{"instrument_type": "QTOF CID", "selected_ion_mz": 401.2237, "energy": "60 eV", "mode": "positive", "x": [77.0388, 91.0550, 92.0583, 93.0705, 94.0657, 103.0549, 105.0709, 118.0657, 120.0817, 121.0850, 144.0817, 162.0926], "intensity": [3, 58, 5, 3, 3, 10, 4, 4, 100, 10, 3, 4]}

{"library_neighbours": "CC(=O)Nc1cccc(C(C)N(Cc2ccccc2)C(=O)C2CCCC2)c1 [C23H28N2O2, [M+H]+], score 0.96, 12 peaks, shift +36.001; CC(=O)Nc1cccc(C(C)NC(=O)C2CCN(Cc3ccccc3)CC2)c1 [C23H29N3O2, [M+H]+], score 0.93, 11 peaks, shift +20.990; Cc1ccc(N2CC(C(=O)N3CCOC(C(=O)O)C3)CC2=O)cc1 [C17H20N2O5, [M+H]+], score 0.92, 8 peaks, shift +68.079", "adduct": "[M+H]+", "candidate_formulas": "C16H35ClFN4O2P (-1.5 ppm), C20H30F2N2O4 (-2.3 ppm), C26H28N2O2 (+3.4 ppm), C15H28N8O5 (-4.6 ppm), C19H33FN4S2 (+8.4 ppm); 79 CHNOPSFCl formulas within 10 ppm", "formula": "C26H28N2O2", "fragments": "162.0926 C10H12NO+, 144.0817 C10H10N+, 120.0817 C8H10N+, 118.0657 C8H8N+, 105.0709 C8H9+, 103.0549 C8H7+, 91.0550 C7H7+, 77.0388 C6H5+", "smiles": "c1ccc(CCC(=O)N(Cc2ccccc2)C(C)c2cccc(NC(C)=O)c2)cc1"}
